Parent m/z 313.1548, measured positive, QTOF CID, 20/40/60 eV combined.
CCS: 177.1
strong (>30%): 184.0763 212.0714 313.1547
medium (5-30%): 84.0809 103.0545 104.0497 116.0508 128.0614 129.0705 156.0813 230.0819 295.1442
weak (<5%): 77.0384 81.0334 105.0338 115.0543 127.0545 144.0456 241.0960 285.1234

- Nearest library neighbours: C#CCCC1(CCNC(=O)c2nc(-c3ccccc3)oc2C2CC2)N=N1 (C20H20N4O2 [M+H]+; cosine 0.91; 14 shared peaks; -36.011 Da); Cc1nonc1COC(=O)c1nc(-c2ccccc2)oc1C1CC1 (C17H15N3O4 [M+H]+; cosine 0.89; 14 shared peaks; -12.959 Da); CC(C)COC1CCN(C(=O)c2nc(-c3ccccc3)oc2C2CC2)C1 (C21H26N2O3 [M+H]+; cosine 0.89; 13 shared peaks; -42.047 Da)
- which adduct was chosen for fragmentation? [M+H]+
- What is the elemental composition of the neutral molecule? C18H20N2O3
- Detected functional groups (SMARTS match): amide, alcohol, benzene ring, piperidine
- Structure, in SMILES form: O=C(c1nc(-c2ccccc2)oc1C1CC1)N1CCC(O)CC1
